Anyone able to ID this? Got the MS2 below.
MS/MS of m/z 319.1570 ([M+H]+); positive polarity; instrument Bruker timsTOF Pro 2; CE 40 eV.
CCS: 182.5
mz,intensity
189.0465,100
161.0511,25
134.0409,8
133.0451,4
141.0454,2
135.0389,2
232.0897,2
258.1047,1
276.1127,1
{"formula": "C16H19FN4O2", "smiles": "O=C(c1ccc(-n2cccn2)c(F)c1)N1CCN(CCO)CC1"}
